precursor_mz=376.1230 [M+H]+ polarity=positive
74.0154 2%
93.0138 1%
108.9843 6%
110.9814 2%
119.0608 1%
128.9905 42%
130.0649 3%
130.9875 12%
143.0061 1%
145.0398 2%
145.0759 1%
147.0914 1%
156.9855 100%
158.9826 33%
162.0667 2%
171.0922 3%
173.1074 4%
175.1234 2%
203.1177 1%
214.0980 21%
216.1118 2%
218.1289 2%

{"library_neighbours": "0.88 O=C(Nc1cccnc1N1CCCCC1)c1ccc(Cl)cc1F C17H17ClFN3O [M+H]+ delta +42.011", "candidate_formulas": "C14H16F3N5O4 (+0.8 ppm), C19H19ClFN3O2 (+2.0 ppm), C17H15F6N3 (-3.4 ppm), C17H15F2N5O3 (+3.8 ppm); 103 CHNOPSFCl formulas within 10 ppm", "formula": "C19H19ClFN3O2", "smiles": "NC(=O)c1ccc(N2CCCCC2)c(NC(=O)c2ccc(Cl)cc2F)c1", "name": "3-(4-chloro-2-fluorobenzamido)-4-(piperidin-1-yl)benzamide", "instrument": "Bruker timsTOF Pro 2", "collision_energy": "60 eV", "ccs": "189.5"}
